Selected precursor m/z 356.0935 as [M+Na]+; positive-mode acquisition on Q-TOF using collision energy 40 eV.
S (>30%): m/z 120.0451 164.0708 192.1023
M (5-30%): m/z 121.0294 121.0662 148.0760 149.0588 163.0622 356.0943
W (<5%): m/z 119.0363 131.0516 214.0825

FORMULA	C17H19NO4S
SMILES	CCOc1ccccc1C(=O)NCCS(=O)(=O)c1ccccc1
